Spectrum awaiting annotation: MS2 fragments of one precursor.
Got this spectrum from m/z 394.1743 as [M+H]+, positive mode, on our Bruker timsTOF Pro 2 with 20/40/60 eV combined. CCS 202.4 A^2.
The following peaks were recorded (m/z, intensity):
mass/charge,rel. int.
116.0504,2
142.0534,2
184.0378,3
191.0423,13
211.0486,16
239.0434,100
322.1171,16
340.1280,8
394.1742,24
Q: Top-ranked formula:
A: C20H22F3N3O2
Q: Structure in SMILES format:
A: O=C(c1ccc(-n2ccc(C(F)(F)F)n2)cc1)N1CCC(OC2CCC2)CC1
Q: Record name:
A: 4-cyclobutoxy-1-{4-[3-(trifluoromethyl)-1H-pyrazol-1-yl]benzoyl}piperidine
